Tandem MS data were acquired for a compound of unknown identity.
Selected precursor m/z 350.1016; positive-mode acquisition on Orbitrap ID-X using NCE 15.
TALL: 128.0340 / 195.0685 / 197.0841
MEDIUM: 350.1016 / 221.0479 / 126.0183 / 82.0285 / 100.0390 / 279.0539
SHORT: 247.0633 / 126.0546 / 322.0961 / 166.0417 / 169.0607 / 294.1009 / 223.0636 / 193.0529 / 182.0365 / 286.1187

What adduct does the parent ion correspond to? [M+H]+. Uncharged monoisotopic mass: 349.0942. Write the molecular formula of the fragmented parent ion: C15H17ClN5O3+. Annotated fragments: 221.0479 C11H10ClN2O+, 197.0841 C10H14ClN2+, 195.0685 C10H12ClN2+. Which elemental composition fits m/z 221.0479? C11H10ClN2O+. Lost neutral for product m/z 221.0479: C4H7N3O2. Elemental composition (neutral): C15H16ClN5O3. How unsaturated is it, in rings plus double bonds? 10. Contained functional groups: carboxylic acid; amide; aniline nitrogen; benzene ring; piperazine; aryl chloride. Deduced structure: O=C(O)Cn1cc(C(=O)N2CCN(c3cccc(Cl)c3)CC2)nn1.
